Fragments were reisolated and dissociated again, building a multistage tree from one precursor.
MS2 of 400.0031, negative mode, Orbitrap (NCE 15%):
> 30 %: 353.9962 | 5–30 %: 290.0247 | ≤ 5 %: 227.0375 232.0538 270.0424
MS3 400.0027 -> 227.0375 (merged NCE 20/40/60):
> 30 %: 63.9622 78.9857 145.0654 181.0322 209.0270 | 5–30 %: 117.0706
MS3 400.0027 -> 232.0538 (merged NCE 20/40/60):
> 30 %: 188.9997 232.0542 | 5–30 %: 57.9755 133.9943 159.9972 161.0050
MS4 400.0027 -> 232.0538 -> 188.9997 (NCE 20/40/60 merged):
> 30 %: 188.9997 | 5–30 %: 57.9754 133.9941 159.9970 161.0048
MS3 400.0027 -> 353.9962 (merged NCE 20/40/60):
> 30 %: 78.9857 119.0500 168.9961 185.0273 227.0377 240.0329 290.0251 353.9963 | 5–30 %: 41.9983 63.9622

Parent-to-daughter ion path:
C13H16Cl2NO7S- -(C3H5Cl2NO3)-> C10H11O4S-
C13H16Cl2NO7S- -(CH2O2)-> C12H14Cl2NO5S-
Q: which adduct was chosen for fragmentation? [M+HCOO]-. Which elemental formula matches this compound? C12H15Cl2NO5S. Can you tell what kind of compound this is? Benzene and substituted derivatives / Benzenesulfonyl compounds. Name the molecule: thiamphenicol. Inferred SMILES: ClC(Cl)C(=O)NC(CO)C(O)c1ccc(S(C)(=O)=O)cc1.
